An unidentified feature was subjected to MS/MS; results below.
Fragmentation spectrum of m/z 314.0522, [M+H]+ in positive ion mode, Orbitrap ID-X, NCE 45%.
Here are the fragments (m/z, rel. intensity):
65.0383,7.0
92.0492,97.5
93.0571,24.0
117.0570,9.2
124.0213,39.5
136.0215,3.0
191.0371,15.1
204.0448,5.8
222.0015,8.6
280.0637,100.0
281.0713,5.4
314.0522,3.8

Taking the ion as [M+H]+, the neutral mass is 314.0522 - 1.0073 = 313.0449 Da.
Of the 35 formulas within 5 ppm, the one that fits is C16H12ClN3S (+2.8 ppm, RDBE 12).
Fragment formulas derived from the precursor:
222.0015 C10H7ClN2S+, loss of C6H6N
191.0371 C10H8ClN2+, loss of C6H5NS
124.0213 C6H6NS+, loss of C10H7ClN2
93.0571 C6H7N+, loss of C10H6ClN2S
92.0492 C6H6N+, loss of C10H7ClN2S
Pieces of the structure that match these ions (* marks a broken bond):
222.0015 *Sc1ccc(-c2ccc(Cl)cc2)nn1
191.0371 *c1ccc(-c2ccc(Cl)cc2)nn1
124.0213 *SCc1cccnc1
93.0571 *Cc1cccnc1
Compound: Clc1ccc(-c2ccc(SCc3cccnc3)nn2)cc1; Formula: C16H12ClN3S
